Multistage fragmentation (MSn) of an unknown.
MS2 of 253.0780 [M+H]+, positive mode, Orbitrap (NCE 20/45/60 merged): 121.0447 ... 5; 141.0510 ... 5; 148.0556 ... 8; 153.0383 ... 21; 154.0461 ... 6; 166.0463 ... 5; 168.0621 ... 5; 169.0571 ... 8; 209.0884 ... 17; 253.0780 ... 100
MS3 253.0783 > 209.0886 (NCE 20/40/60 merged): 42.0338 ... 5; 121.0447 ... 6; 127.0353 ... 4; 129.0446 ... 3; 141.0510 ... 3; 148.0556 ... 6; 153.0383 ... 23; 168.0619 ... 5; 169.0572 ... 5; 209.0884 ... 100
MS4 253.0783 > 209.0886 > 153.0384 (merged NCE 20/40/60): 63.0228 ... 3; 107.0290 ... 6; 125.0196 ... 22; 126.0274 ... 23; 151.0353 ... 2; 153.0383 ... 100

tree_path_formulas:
C12H11F2N2O2+ -(CO2)-> C11H11F2N2+
formula: C12H10F2N2O2
smiles: Cc1nn(-c2ccc(F)cc2F)c(C)c1C(=O)O
name: 1-(2,4-difluorophenyl)-3,5-dimethyl-1H-pyrazole-4-carboxylic acid
